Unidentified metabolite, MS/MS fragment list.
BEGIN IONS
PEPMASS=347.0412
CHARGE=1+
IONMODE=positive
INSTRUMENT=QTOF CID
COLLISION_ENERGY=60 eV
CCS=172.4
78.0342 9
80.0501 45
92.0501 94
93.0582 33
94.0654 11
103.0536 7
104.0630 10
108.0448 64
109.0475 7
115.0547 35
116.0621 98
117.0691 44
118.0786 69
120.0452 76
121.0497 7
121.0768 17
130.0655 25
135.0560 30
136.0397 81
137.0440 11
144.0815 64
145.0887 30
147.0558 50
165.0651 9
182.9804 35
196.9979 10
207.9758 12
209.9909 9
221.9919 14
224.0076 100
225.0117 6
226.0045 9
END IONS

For [M+H]+ the neutral molecule weighs 347.0412 - 1.0073 = 346.0339.
Elemental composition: C16H15BrN2O2, +6.5 ppm, RDBE 10.
Explaining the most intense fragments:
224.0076 C10H11BrN+, loss of C6H5NO2
136.0397 C7H6NO2+, loss of C9H10BrN
120.0452 C7H6NO+, loss of C9H10BrNO
116.0621 C9H8+, loss of C7H8BrN2O2
92.0501 C6H6N+, loss of C10H10BrNO2
Substructures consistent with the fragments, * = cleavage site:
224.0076 *CN1CCc2cc(Br)ccc2C1
136.0397 *Cc1ncccc1C(=O)O
120.0452 *Cc1ncccc1C(*)=O
92.0501 *Cc1ncccc1*
Result: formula C16H15BrN2O2, SMILES O=C(O)c1cccnc1CN1CCc2cc(Br)ccc2C1
